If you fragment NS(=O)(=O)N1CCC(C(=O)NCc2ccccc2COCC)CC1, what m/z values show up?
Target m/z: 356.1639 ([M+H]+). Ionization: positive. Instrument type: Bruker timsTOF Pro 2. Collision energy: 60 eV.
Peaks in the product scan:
77.039[18] 80.050[8] 82.065[63] 84.081[100] 91.054[19] 93.070[38] 103.055[7] 105.070[32] 109.007[10] 118.066[12] 120.081[83] 163.054[15]
CCS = 178.8
